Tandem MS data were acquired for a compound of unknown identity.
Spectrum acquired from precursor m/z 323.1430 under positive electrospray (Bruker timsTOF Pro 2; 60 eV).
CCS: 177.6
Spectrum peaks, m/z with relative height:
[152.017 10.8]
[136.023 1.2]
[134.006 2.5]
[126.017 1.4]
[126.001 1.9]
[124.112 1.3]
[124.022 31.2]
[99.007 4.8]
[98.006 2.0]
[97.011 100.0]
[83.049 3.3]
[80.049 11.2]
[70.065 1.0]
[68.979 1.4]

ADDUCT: [M+H]+
NEUTRAL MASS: 322.1351
FORMULA: C16H22N2O3S
GROUPS: amide, morpholine, thiazole
SMILES: CCC1CN(C(=O)c2scnc2C2CC2)CC2(CCOC2)O1
